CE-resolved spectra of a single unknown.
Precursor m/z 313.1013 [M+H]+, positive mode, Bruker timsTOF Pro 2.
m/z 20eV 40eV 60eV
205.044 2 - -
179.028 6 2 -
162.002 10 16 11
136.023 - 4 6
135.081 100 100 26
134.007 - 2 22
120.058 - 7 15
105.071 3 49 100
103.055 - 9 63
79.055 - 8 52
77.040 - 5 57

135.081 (C9H11O+) rules the low-energy spectrum, and 105.071 (C8H9+) rules the high-energy one.
Can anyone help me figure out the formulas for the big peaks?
162.002 C8H4NOS+; 135.081 C9H11O+; 134.007 C7H4NS+; 120.058 C8H8O+; 105.071 C8H9+; 103.055 C8H7+; 79.055 C6H7+; 77.040 C6H5+
Anyone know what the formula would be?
C17H16N2O2S
Library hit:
N-[1-(2-methoxyphenyl)ethyl]-1,3-benzothiazole-6-carboxamide
Any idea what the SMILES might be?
COc1ccccc1C(C)NC(=O)c1ccc2ncsc2c1
